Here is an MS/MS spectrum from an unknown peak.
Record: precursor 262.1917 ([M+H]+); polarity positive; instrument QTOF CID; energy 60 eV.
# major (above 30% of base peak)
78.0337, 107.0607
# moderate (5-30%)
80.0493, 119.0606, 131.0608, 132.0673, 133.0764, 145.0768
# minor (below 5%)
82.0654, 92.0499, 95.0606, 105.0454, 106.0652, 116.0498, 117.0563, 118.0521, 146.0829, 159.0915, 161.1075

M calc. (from [M+H]+): 262.1917 - 1.0073 = 261.1844 Da
Entry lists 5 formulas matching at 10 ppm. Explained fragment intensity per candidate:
C15H23N3O +1.2 ppm, 100%
C13H28NO2P -5.1 ppm, 4%
C14H28ClNO -5.8 ppm, 2%
C8H20FN9 +7.1 ppm, 13%
Note: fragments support C15H23N3O best. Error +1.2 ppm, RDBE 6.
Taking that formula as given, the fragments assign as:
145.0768 C9H9N2+, loss of C6H15NO
133.0764 C8H9N2+, loss of C7H15NO
132.0673 C8H8N2+, loss of C7H16NO
131.0608 C8H7N2+, loss of C7H17NO
107.0607 C6H7N2+, loss of C9H17NO
80.0493 C5H6N+, loss of C10H18N2O
78.0337 C5H4N+, loss of C10H20N2O
Observed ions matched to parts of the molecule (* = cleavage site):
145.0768 *CCN(CC*)c1ccccn1
80.0493 *c1ccccn1
78.0337 *c1ccccn1
With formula C15H23N3O, the structure that explains the spectrum is OC1CCC(NC2CCN(c3ccccn3)CC2)C1.
